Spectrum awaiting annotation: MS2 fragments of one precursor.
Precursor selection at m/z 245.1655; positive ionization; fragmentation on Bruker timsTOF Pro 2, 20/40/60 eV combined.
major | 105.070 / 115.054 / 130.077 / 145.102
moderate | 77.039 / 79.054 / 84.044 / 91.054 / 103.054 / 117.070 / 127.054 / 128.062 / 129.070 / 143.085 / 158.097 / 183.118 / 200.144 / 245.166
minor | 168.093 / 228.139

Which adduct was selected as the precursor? [M+H]+. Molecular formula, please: C15H20N2O. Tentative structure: Cc1cccc(C2CC(NC3(C(N)=O)CC3)C2)c1.
